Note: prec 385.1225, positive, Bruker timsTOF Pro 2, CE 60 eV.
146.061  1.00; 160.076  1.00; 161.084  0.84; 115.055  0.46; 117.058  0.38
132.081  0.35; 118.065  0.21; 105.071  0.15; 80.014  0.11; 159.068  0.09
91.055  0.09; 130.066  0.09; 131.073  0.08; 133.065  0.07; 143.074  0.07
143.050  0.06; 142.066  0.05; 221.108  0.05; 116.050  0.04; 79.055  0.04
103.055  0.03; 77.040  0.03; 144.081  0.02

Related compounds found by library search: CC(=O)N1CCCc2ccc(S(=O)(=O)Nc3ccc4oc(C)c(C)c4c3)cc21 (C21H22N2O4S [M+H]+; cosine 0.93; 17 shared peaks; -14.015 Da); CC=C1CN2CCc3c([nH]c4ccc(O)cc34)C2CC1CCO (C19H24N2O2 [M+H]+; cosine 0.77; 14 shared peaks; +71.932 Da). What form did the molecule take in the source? [M+H]+. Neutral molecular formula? C20H20N2O4S. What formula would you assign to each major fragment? 161.084 C10H11NO+; 160.076 C10H10NO+; 146.061 C9H8NO+; 117.058 C8H7N+; 115.055 C9H7+. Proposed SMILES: CC(=O)N1CCc2ccc(S(=O)(=O)Nc3ccc4oc(C)c(C)c4c3)cc21. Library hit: 1-acetyl-N-(2,3-dimethyl-1-benzofuran-5-yl)-2,3-dihydro-1H-indole-6-sulfonamide.
